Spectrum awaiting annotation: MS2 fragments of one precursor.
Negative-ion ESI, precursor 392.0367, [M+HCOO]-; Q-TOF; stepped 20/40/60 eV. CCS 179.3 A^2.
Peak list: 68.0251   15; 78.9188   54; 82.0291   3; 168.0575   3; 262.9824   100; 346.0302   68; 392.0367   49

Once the [M+HCOO]- adduct is accounted for, M = 392.0367 - 44.9982 = 347.0385 Da.
The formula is C14H14BrN5O (+0.9 ppm, RDBE 10).
What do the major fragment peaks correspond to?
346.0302 C14H13BrN5O-, loss of formic acid from the adduct (CH2O2)
262.9824 C11H8BrN2O-, loss of C4H7N3O2
82.0291 C4H4NO-, loss of C11H11BrN4O2
78.9188 Br-, loss of C15H15N5O3; bromide
68.0251 C2H2N3-, loss of C13H13BrN2O3
Note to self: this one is N#Cc1ccc(N2CCC(O)(Cn3ccnn3)C2)c(Br)c1, C14H14BrN5O.
